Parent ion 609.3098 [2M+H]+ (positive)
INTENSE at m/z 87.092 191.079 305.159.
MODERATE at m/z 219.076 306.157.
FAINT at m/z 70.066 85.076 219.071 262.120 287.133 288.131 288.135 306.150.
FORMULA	C13H19F3N4O
PRECURSOR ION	C26H39F6N8O2+
FRAGMENTS	305.159 C13H20F3N4O+, 191.079 C8H10F3N2+, 87.092 C4H11N2+
NAME	2-[3,5-dimethyl-1-(2,2,2-trifluoroethyl)-1H-pyrazol-4-yl]-1-(piperazin-1-yl)ethan-1-one
SMILES	Cc1nn(CC(F)(F)F)c(C)c1CC(=O)N1CCNCC1
INSTRUMENT	Bruker timsTOF Pro 2
COLLISION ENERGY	60 eV
CCS	226.4
